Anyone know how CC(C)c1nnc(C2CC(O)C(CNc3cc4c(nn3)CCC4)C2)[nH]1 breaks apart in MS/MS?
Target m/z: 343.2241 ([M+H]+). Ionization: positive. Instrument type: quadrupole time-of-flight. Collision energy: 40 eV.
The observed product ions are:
# HIGH
136.0874 [C7H10N3+] 148.0872 [C8H10N3+] 190.1343 [C11H16N3+]
# MID
162.1033 [C9H12N3+] 175.1108 178.1343 [C10H16N3+] 325.2141 [C18H25N6+]
# LOW
94.0656 [C6H8N+] 112.0873 [C5H10N3+] 121.0766 [C7H9N2+] 174.1023 [C10H12N3+] 343.2254 [C18H27N6O+]
